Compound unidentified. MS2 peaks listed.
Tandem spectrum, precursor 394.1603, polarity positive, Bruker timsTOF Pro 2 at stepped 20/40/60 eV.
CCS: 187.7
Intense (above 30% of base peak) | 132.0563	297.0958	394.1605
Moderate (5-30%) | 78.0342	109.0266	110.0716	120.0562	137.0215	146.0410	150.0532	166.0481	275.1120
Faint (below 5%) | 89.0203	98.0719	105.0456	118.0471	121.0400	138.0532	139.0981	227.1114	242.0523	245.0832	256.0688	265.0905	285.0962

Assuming [M+H]+, subtracting the adduct gives 394.1603 - 1.0073 = 393.1530 Da for the neutral.
formula_candidates=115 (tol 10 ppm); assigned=C17H18F3N7O; error=+1.3 ppm; rdbe=11
Peak-by-peak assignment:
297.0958 C13H12F3N4O+, loss of C4H7N3
120.0562 C6H6N3+, loss of C11H13F3N4O
110.0716 C5H8N3+, loss of C12H11F3N4O
109.0266 C4H4F3+, loss of C13H15N7O
78.0342 C5H4N+, loss of C12H15F3N6O
Annotation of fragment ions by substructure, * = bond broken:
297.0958 *CN1CCC(c2nc(-c3ccncc3)no2)(C(F)(F)F)C1
110.0716 *Cc1n[nH]c(CC)n1
78.0342 *c1ccncc1
The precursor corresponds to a C17H18F3N7O species with structure CCc1nc(CN2CCC(c3nc(-c4ccncc4)no3)(C(F)(F)F)C2)n[nH]1.
